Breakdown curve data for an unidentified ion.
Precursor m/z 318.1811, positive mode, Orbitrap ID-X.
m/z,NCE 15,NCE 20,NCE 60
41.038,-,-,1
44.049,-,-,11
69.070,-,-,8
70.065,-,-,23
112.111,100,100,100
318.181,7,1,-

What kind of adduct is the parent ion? [M+H]+. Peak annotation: 112.111 C7H14N+; 70.065 C4H8N+; 44.049 C2H6N+. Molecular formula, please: C17H23N3O3. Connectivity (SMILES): c1cc(OC)c(OC)cc1-c1noc(CN2CCC(C)CC2)n1.
